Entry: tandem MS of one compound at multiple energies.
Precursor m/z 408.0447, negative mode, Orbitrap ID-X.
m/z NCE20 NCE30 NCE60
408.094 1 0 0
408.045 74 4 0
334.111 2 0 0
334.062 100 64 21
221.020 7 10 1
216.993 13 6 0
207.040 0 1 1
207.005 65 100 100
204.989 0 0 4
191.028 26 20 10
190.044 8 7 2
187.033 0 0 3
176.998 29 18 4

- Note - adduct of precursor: [M-H]-
- Molecular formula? C18H14F3N3OS2
- Compound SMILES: O=C(CSc1ncnc2sc3c(c12)CCC3)Nc1cccc(C(F)(F)F)c1
